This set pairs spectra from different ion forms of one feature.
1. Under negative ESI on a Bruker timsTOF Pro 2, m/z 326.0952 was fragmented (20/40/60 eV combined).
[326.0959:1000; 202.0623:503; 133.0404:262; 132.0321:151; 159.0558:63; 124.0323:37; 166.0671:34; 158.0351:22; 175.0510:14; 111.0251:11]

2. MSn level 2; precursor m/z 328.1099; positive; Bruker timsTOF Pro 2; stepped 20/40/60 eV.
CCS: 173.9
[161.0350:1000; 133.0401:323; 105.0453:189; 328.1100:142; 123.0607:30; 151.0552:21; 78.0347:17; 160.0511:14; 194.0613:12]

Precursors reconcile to 327.1025 from 326.0952 as [M-H]-; 327.1026 from 328.1099 as [M+H]+.
1. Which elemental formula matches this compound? C17H14FN3O3
2. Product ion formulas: from the [M-H]- precursor, 202.0623 C10H8N3O2-; 166.0671 C9H9FNO-; 133.0404 C7H5N2O-; 132.0321 C7H4N2O-
3. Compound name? 5-(6-fluoro-2,3,4,5-tetrahydro-1,4-benzoxazepine-4-carbonyl)-2,3-dihydro-1H-1,3-benzodiazol-2-one
4. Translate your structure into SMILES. O=C(c1ccc2[nH]c(=O)[nH]c2c1)N1CCOc2cccc(F)c2C1
